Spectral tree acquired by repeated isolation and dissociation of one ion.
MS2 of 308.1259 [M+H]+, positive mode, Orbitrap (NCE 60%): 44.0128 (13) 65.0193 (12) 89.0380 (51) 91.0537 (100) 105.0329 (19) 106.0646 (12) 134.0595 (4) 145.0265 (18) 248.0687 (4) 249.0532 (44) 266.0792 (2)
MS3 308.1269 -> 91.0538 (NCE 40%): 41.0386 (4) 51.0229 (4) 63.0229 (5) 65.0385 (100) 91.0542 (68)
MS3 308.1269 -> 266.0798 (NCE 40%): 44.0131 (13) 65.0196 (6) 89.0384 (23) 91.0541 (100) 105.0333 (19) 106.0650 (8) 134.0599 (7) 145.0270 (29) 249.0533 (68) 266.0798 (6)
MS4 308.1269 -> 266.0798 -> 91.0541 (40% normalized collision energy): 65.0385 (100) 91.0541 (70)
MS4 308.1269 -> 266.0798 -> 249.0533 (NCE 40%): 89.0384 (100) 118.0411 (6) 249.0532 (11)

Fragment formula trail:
C14H18F4NO2+ -(C7H11F4NO2)-> C7H7+
C14H18F4NO2+ -(C3H6)-> C11H12F4NO2+ -(C4H5F4NO2)-> C7H7+
C14H18F4NO2+ -(C3H6)-> C11H12F4NO2+ -(H3N)-> C11H9F4O2+
FORMULA: C14H17F4NO2
SMILES: CC(C)NC(=O)c1ccc(COCC(F)(F)C(F)F)cc1
NAME: N-isopropyl-4-[(2,2,3,3-tetrafluoropropoxy)methyl]benzamide
